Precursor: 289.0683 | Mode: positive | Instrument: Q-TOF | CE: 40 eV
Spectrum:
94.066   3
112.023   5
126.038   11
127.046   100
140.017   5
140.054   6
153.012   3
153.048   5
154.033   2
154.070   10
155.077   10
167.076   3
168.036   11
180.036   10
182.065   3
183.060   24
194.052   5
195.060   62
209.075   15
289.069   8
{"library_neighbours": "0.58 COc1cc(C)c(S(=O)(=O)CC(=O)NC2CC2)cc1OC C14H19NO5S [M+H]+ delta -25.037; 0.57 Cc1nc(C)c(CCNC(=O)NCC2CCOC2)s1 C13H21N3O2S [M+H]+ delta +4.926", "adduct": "[M+H]+", "formula": "C11H16N2O3S2", "precursor_ion": "C11H17N2O3S2+", "smiles": "CC(C)c1ncc(C(=O)N2CC(S(C)(=O)=O)C2)s1"}
